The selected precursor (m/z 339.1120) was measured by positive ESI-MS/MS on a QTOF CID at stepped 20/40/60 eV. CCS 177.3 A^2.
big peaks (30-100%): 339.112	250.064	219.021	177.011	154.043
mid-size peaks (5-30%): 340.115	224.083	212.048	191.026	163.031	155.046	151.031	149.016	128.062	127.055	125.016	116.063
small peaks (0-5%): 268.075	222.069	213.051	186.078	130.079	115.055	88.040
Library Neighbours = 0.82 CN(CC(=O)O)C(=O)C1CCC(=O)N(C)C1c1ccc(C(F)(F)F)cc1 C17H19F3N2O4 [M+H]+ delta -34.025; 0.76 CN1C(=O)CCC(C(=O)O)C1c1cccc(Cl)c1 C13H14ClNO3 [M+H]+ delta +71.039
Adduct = [M+H]+
Formula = C16H19ClN2O4
Fragments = 250.064 C13H13ClNO2+, 219.021 C12H8ClO2+, 212.048 C10H11ClNO2+, 191.026 C11H8ClO+, 177.011 C10H6ClO+, 154.043 C8H9ClN+, 151.031 C9H8Cl+, 149.016 C9H6Cl+
Diagnostic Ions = 125.016 = chlorobenzyl
Name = 2-{1-[2-(3-chlorophenyl)-1-methyl-6-oxopiperidin-3-yl]-N-methylformamido}acetic acid
Smiles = CN(CC(=O)O)C(=O)C1CCC(=O)N(C)C1c1cccc(Cl)c1
